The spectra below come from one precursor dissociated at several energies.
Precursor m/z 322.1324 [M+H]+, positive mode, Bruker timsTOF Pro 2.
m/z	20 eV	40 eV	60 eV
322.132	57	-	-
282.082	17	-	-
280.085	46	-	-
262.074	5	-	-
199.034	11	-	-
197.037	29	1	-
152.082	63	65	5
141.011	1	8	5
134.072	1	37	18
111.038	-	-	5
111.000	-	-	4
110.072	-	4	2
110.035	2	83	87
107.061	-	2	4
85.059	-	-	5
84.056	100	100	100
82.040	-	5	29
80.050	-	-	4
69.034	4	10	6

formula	C16H20ClN3O2
smiles	CC(C)n1nccc1NC(=O)CCCOc1ccc(Cl)cc1
